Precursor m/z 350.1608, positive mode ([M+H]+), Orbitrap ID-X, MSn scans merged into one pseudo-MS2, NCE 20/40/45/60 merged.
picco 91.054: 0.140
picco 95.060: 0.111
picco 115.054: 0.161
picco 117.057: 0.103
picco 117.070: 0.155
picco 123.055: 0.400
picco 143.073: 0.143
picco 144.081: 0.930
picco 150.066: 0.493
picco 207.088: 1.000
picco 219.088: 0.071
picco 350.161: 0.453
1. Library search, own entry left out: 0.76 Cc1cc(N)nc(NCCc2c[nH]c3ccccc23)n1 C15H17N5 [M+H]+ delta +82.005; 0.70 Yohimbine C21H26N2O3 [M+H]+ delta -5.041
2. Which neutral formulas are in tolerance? C11H20F5N5O2 (-0.6 ppm), C19H19N5O2 (-1.0 ppm), C10H25ClFN5O5 (+2.0 ppm), C13H24ClF4N3O (-2.5 ppm); 26 CHNOPSFCl formulas within 5 ppm
3. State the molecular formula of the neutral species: C19H19N5O2
4. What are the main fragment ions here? 219.088 C10H11N4O2+; 207.088 C9H11N4O2+; 150.066 C7H8N3O+; 144.081 C10H10N+; 143.073 C10H9N+; 117.057 C8H7N+; 115.054 C9H7+
5. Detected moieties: benzene ring, pyridine, indole, pyrimidine
6. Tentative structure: Cn1c(=O)c2c(NCCc3c[nH]c4ccccc34)ccnc2n(C)c1=O
